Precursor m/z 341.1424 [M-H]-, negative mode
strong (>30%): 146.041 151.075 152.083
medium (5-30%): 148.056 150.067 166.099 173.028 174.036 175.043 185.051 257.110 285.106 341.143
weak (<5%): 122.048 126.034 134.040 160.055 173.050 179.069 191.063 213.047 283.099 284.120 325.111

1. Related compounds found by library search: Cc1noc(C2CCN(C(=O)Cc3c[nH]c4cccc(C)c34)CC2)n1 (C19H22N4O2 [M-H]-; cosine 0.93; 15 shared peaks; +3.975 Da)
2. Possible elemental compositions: C18H19FN4O2 (+1.4 ppm), C15H20F2N4O3 (-2.0 ppm), C12H24ClFN4O4 (+7.8 ppm), C15H29ClFO3P (-8.8 ppm); 56 CHNOPSFCl formulas within 10 ppm
3. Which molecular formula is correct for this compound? C18H19FN4O2
4. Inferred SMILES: Cc1noc(C2CCN(C(=O)Cc3c[nH]c4cc(F)ccc34)CC2)n1
5. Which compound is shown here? 2-(6-fluoro-1H-indol-3-yl)-1-[4-(3-methyl-1,2,4-oxadiazol-5-yl)piperidin-1-yl]ethan-1-one
6. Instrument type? Bruker timsTOF Pro 2
7. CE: 40 eV
8. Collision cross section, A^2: 180.0
